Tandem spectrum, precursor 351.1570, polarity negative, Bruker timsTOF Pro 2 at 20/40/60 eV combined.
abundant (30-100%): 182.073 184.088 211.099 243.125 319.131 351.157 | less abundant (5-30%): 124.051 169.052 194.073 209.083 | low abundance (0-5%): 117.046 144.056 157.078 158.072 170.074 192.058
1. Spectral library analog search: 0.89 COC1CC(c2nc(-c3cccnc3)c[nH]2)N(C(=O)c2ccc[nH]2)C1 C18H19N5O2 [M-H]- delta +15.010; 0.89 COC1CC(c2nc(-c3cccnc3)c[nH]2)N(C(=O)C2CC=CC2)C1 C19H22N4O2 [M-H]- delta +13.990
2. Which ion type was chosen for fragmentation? [M-H]-
3. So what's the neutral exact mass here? 352.1648
4. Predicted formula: C18H20N6O2
5. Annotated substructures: amide; methoxy; pyridine; pyrrolidine; imidazole; pyrazole
6. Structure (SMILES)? COC1CC(c2nc(-c3cccnc3)c[nH]2)N(C(=O)Cn2cccn2)C1
